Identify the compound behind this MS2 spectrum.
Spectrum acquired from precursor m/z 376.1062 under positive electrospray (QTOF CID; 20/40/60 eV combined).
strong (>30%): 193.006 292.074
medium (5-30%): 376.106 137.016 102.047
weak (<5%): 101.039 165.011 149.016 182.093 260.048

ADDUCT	[M+H]+
NEUTRAL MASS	375.0986
PRECURSOR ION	C18H19ClN3O4+
FRAGMENTS	292.074 C15H15ClNO3+, 193.006 C10H6ClO2+, 137.016 C8H6Cl+
FORMULA	C18H18ClN3O4
RDBE	11
GROUPS	amide, methoxy, benzene ring, pyrrolidine, furan, aryl chloride
SMILES	COC1CC(c2nnc(C)o2)N(C(=O)c2oc3c(Cl)cccc3c2C)C1
